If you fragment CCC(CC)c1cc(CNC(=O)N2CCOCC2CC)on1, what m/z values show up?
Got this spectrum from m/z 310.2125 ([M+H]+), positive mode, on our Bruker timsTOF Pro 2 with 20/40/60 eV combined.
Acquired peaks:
[116.1076,100]|[142.0867,90]|[195.1135,30]|[310.2133,28]|[70.0292,26]|[88.0396,23]|[125.0348,16]|[72.0448,12]
Ion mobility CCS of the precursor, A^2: 181.0
